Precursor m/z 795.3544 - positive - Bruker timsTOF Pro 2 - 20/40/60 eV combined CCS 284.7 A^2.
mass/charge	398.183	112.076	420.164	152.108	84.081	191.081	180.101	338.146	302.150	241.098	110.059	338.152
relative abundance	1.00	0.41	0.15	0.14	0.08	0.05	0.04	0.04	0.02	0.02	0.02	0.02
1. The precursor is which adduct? [2M+H]+
2. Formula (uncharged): C20H23N5O4
3. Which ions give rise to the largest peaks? 180.101 C10H14NO2+; 152.108 C9H14NO+; 112.076 C6H10NO+; 84.081 C5H10N+
4. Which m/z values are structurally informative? 84.081 = tetrahydropyridinium (piperidine type)
5. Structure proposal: COC(=O)c1cn(-c2ccc(NC(=O)C3CCN(C(=O)C4CC4)CC3)cc2)nn1
